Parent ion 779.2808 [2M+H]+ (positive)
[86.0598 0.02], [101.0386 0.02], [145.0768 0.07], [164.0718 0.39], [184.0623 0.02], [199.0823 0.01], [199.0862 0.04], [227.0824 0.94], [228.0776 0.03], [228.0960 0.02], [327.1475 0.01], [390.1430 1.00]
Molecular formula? C22H19N3O4. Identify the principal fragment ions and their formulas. 390.1430 C22H20N3O4+; 227.0824 C13H11N2O2+; 164.0718 C9H10NO2+. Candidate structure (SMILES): O=C(Nc1cccc2ncccc12)C1CC(=O)N(c2ccc3c(c2)OCCO3)C1. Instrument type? Bruker timsTOF Pro 2. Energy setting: 60 eV. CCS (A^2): 274.5.
